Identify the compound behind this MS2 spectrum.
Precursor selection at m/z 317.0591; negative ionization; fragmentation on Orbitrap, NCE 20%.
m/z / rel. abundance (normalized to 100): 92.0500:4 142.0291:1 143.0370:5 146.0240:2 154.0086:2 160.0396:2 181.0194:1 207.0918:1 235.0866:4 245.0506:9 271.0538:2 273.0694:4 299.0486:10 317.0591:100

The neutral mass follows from [M-H]- as 317.0591 + 1.0073 = 318.0664 Da.
Note: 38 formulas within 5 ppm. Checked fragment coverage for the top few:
C15H14N2O4S -3.3 ppm, 100%
C13H8F2N6O2 -4.1 ppm, 81%
C7H16ClFN6O3S -4.2 ppm, 100%
Fragment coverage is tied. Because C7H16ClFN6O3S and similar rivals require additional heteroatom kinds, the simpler C15H14N2O4S is chosen (-3.3 ppm; RDBE 10).
Peak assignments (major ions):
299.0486 C15H11N2O3S-, loss of water (H2O)
273.0694 C14H13N2O2S-, loss of CO2
92.0500 C6H6N-, loss of C9H7NO4S
Confirmed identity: Belinostat, C15H14N2O4S, O=C(C=Cc1cccc(S(=O)(=O)Nc2ccccc2)c1)NO
What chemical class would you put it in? Phenylpropanoids and polyketides / Cinnamic acids and derivatives
